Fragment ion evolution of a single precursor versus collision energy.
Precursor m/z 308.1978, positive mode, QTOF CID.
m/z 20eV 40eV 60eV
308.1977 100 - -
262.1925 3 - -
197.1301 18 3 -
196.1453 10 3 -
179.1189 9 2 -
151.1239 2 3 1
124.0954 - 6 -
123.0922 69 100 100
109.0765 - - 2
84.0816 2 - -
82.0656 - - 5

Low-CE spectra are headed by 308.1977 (C16H26N3O3+); high-CE spectra are headed by 123.0922 (C7H11N2+).
- What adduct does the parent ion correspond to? [M+H]+
- Which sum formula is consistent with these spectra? C16H25N3O3
- Give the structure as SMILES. Cc1nn(C)c(C)c1CC(C)C(=O)NC(C)(C(=O)O)C1CC1
- What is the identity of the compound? 2-cyclopropyl-2-{2-[(1,3,5-trimethyl-1H-pyrazol-4-yl)methyl]propanamido}propanoic acid
